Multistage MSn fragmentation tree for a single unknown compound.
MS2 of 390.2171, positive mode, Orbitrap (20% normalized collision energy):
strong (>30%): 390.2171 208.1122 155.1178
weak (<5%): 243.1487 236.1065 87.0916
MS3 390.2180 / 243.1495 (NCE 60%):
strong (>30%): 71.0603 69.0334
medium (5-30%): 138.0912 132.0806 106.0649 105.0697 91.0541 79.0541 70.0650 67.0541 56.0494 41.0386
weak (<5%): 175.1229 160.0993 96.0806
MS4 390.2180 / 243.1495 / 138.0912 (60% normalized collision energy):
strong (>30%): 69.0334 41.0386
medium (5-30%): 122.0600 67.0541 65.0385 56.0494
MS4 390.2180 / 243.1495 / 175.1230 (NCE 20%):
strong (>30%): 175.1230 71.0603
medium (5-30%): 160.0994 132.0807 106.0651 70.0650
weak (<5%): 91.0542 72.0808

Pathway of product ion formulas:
C24H28N3O2+, minus C9H9NO gives C15H19N2O+, minus C7H7N gives C8H12NO+
C24H28N3O2+, minus C9H9NO gives C15H19N2O+, minus C4H4O gives C11H15N2+
adduct: [M+H]+
formula: C24H27N3O2
smiles: O=C(C1CC1)N1CCN(C(=O)C(c2ccccc2)N2CCc3ccccc32)CC1
